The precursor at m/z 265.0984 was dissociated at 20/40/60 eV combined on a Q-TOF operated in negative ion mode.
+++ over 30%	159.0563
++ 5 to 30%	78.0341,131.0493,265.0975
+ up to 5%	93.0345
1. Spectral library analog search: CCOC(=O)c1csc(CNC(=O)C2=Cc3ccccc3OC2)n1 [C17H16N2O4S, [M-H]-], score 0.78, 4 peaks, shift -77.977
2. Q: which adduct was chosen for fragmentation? [M-H]-
3. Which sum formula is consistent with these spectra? C16H14N2O2
4. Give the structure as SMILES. O=C(Cc1cc2ccccc2o1)NCc1ccncc1
